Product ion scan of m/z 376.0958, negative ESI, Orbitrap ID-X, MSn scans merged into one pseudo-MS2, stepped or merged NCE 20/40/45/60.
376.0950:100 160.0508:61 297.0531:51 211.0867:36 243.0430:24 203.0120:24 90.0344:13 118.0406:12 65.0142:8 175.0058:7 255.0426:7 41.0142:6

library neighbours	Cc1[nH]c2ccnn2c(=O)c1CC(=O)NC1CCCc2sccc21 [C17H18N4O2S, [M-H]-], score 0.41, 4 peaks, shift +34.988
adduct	[M-H]-
formula	C20H16ClN5O
fragments	297.0531 C15H10ClN4O-, 255.0426 C13H8ClN4-, 243.0430 C12H8ClN4-, 211.0867 C13H11N2O-, 203.0120 C9H4ClN4-, 160.0508 C8H6N3O-, 118.0406 C6H4N3-, 90.0344 C6H4N-
smiles	O=C1CCCC2=C1C(c1ccccc1Cl)N1NC(c3ccncc3)=NC1=N2
